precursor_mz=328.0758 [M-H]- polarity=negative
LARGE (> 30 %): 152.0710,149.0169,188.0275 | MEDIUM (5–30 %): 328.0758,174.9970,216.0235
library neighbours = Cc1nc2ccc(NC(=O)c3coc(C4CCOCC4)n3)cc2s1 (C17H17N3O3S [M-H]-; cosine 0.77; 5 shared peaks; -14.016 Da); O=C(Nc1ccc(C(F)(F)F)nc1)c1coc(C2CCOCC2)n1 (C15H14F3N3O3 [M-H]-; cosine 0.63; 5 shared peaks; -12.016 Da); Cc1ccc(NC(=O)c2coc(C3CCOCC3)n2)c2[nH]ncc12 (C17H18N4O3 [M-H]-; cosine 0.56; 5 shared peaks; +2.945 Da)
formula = C16H15N3O3S
precursor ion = C16H14N3O3S-
smiles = O=C(Nc1ccc2ncsc2c1)c1coc(C2CCOCC2)n1
name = N-(1,3-benzothiazol-6-yl)-2-(oxan-4-yl)-1,3-oxazole-4-carboxamide
instrument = Orbitrap ID-X
collision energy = 45% (normalized)
